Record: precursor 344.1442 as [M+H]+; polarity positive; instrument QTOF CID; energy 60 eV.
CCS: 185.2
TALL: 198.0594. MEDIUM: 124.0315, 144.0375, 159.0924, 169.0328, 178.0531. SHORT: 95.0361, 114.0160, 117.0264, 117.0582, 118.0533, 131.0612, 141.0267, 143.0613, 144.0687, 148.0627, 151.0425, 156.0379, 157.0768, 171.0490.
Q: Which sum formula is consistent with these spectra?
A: C16H15F2N7
Q: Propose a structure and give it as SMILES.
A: n1cnc2nc(C(F)F)cc(N3CC(c4ncc(C5CC5)cn4)C3)n12
